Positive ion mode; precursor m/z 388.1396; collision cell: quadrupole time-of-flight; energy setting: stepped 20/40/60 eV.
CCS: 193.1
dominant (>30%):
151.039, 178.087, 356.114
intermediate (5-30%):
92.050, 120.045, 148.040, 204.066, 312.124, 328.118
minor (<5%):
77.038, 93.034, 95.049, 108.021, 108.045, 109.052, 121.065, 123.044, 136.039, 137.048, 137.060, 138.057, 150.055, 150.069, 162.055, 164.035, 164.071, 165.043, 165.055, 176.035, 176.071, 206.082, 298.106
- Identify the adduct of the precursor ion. [M+H]+
- Elemental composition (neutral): C20H21NO7
- Report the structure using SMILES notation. COC(=O)c1ccc(OC)cc1OCC(=O)Nc1ccc2c(c1)OCCCO2
